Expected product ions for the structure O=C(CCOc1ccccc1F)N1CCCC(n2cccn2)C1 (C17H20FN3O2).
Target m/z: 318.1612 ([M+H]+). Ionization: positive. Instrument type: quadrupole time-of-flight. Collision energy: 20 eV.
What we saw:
Big peaks (30-100%): 84.0808 [C5H10N+],250.1245 [C14H17FNO2+],318.1617 [C17H21FN3O2+] | Mid-size peaks (5-30%): 138.0918 [C8H12NO+],152.1190,206.1296
CCS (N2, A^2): 164.6
